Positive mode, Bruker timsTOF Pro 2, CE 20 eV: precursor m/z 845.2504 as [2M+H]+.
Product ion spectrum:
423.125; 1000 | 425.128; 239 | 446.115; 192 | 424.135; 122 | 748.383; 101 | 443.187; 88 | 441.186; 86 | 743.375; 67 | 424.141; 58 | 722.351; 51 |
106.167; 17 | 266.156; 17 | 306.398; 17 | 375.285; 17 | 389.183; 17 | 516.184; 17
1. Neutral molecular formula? C22H19FN4O2S
2. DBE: 15
3. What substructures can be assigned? sulfonamide; benzene ring; aryl fluoride
4. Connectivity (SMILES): Cc1c(NS(=O)(=O)c2cccc(-c3ccccc3)c2)nnn1Cc1cccc(F)c1
